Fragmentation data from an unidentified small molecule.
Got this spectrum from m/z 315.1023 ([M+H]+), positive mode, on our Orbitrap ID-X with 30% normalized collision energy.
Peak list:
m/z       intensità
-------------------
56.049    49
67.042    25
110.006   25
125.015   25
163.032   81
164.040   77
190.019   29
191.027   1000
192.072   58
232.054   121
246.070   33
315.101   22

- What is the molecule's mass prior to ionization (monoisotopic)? 314.0950
- Which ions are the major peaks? 232.054 C11H10N3OS+; 191.027 C9H7N2OS+; 164.040 C8H8N2S+; 163.032 C8H7N2S+; 56.049 C3H6N+
- Molecular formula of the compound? C14H14N6OS
- RDB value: 11
- Can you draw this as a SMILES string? Cc1nc(-n2cccc2)sc1C(=O)N1CC(n2ccnn2)C1
